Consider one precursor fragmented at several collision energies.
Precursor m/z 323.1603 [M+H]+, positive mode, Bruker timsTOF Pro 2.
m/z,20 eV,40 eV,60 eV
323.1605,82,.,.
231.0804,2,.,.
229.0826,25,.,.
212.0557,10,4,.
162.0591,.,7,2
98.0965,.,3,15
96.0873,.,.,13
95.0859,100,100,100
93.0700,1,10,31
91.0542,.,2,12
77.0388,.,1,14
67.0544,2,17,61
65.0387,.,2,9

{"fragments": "229.0826 C7H15F2N2O2S+; 212.0557 C7H12F2NO2S+; 98.0965 C6H12N+; 95.0859 C7H11+; 93.0700 C7H9+; 91.0542 C7H7+; 77.0388 C6H5+; 67.0544 C5H7+", "formula": "C14H24F2N2O2S", "smiles": "O=S(=O)(C(F)F)N1CCC(CNC2CCC3CC2C3)CC1"}
